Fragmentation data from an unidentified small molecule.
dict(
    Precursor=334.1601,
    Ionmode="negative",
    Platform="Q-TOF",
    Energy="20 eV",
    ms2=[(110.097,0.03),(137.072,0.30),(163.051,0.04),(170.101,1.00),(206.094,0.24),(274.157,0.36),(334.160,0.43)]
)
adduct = [M-H]-
formula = C17H25N3O2S
smiles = CCn1cc(NC(=O)N2CCSC3(CCCCC3)C2)ccc1=O
